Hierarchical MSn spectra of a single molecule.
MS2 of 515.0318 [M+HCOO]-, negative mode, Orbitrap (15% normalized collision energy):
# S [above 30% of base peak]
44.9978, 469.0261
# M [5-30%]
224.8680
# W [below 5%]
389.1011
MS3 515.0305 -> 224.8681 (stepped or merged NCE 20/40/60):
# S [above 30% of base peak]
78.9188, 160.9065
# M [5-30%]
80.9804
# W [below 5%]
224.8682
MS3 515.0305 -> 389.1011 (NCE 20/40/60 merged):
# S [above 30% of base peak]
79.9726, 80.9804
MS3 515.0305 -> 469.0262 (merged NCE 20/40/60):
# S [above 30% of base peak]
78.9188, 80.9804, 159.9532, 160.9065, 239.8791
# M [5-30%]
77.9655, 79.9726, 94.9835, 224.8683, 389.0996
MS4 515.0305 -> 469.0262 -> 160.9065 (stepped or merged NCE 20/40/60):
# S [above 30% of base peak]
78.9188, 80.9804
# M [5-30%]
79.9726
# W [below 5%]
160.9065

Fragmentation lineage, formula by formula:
C20H24BrN2O5S2- -(C16H22N2O3)-> C4H2BrO2S2-
C20H24BrN2O5S2- -(CH3BrO2)-> C19H21N2O3S2-
C20H24BrN2O5S2- -(CH2O2)-> C19H22BrN2O3S2- -(C15H20N2O3S)-> C4H2BrS-
Formula	C19H23BrN2O3S2
Name	1-[(5-BROMOTHIOPHEN-2-YL)SULFONYL]-4-METHYL-N-[(2-METHYLPHENYL)METHYL]PIPERIDINE-4-CARBOXAMIDE
Smiles	Cc1ccccc1CNC(=O)C1(C)CCN(S(=O)(=O)c2ccc(Br)s2)CC1
